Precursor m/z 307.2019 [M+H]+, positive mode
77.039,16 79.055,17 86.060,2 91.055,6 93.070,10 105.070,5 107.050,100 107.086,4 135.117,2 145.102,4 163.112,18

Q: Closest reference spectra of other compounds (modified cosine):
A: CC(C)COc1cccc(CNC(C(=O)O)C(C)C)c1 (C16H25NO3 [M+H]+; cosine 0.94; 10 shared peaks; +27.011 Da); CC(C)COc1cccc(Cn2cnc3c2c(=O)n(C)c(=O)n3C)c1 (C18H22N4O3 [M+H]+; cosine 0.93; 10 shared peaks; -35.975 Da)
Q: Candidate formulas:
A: C17H26N2O3 (+0.9 ppm), C14H27FN2O4 (-2.8 ppm), C17H29ClF2 (+6.7 ppm), C15H23FN6 (-7.2 ppm); 14 CHNOPSFCl formulas within 10 ppm
Q: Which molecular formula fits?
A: C17H26N2O3
Q: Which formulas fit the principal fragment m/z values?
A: 163.112 C11H15O+, 107.086 C8H11+, 107.050 C7H7O+, 105.070 C8H9+, 93.070 C7H9+, 91.055 C7H7+, 79.055 C6H7+, 77.039 C6H5+
Q: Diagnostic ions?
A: 91.055 = benzyl/tropylium, 77.039 = phenyl
Q: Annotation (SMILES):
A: CNC(=O)C1CN(Cc2cccc(OCC(C)C)c2)CCO1
Q: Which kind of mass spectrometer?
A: Bruker timsTOF Pro 2
Q: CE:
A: 40 eV
Q: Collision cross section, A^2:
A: 184.8
